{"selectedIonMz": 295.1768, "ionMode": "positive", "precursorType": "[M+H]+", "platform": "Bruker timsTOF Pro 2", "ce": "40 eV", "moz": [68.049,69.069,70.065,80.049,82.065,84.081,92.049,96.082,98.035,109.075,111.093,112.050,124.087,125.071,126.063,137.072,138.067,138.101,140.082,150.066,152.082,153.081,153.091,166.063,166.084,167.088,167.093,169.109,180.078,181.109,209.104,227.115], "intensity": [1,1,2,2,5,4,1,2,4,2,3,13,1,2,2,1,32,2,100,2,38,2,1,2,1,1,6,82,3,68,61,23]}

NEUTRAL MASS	294.1692
PRECURSOR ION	C14H23N4O3+
FRAGMENTS	209.104 C9H13N4O2+; 181.109 C8H13N4O+; 169.109 C7H13N4O+; 152.082 C7H10N3O+; 140.082 C6H10N3O+
DIAGNOSTIC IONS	84.081 = tetrahydropyridinium (piperidine type)
FORMULA	C14H22N4O3
RDBE	6
GROUPS	amide; piperidine
SMILES	C1CC(c2nc(=O)[nH][nH]2)CN(C(=O)COC2CCCC2)C1
